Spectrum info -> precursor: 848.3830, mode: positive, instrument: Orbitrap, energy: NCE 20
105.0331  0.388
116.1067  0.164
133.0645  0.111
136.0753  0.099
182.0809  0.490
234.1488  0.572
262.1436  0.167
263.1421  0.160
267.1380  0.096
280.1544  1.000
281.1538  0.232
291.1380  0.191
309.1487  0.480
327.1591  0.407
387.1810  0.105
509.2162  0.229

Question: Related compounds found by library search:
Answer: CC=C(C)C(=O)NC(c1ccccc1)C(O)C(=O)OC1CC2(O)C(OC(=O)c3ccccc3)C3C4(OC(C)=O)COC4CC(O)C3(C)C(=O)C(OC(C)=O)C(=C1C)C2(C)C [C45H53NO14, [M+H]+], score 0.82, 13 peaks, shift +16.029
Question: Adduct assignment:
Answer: [M+H]+
Question: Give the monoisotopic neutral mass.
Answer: 847.3779
Question: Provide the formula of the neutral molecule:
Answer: C46H57NO14
Question: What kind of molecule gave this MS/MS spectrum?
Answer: Lipids and lipid-like molecules > Prenol lipids
Question: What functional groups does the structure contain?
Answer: ester, amide, ketone, alcohol, benzene ring
Question: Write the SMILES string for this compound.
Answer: CCCCCC(=O)NC(c1ccccc1)C(O)C(=O)OC1CC2(O)C(OC(=O)c3ccccc3)C3C4(OC(C)=O)COC4CC(O)C3(C)C(=O)C(OC(C)=O)C(=C1C)C2(C)C
Question: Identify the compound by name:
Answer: Taxol C
Question: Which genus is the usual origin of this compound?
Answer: Taxus
